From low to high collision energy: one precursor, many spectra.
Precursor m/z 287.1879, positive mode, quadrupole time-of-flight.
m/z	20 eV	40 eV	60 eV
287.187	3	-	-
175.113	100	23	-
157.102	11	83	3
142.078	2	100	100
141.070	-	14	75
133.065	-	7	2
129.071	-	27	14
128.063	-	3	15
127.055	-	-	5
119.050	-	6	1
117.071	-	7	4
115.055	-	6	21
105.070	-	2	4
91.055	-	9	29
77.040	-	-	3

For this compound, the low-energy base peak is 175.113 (C12H15O+) and the high-energy base peak is 142.078 (C11H10+).
adduct: [M+H]+
fragments: 175.113 C12H15O+; 157.102 C12H13+; 142.078 C11H10+; 141.070 C11H9+; 129.071 C10H9+; 91.055 C7H7+
formula: C16H22N4O
smiles: CC(NC(=O)c1ccccc1CC(C)(C)C)c1nc[nH]n1
